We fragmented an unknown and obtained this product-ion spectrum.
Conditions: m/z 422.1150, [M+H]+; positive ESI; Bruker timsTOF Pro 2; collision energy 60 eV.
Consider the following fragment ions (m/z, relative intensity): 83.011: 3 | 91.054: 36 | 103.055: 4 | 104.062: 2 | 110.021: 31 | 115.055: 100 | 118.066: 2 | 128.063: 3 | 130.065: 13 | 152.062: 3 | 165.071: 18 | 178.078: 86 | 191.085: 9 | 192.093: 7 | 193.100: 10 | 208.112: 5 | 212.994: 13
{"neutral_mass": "421.1072", "precursor_ion": "C20H19F3N3O2S+", "diagnostic_ions": "91.054 = benzyl/tropylium", "formula": "C20H18F3N3O2S", "rdbe": "12", "groups": "sulfonamide; benzene ring; pyrazole; trifluoromethyl", "smiles": "O=S(=O)(c1cnn(CC(F)(F)F)c1)N1Cc2ccccc2C(c2ccccc2)C1"}
